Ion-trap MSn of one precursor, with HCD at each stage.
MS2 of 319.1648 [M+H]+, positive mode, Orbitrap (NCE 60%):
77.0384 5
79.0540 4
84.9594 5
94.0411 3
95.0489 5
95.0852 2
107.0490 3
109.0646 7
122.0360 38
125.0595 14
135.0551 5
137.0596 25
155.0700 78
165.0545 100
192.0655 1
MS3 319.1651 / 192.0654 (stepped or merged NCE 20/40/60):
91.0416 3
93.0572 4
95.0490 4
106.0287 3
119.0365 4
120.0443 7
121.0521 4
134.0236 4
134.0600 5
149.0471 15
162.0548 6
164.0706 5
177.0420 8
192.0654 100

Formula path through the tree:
C17H23N2O4+, minus C7H13NO gives C10H10NO3+
Q: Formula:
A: C17H22N2O4
Q: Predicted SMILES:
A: c1ccoc1C(CNC(=O)c1cc(OC)cc(OC)c1)N(C)C
